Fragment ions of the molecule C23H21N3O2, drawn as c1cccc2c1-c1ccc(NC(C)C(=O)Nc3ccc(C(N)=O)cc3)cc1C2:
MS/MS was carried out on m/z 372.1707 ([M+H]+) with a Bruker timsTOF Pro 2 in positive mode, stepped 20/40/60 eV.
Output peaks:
165.0706	8
166.0782	11
180.0815	17
181.0892	23
191.0860	3
193.0891	3
207.1047	2
208.1130	100
CCS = 204.7
